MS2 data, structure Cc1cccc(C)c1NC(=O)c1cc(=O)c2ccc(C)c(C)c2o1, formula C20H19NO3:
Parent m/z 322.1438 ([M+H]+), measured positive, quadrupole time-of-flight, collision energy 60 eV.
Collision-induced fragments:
105.0709:100[C8H9+] 77.0399:65[C6H5+] 79.0556:56 103.0552:54[C8H7+] 175.0761:39[C11H11O2+] 91.0553:35[C7H7+] 149.0607:24 121.0656:17 117.0709:16[C9H9+] 119.0863:14 117.0583:9[C8H7N+] 144.0821:9 154.0657:8 93.0712:8[C7H9+] 123.0815:8 115.0547:8[C9H7+]
Collision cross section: 268.1
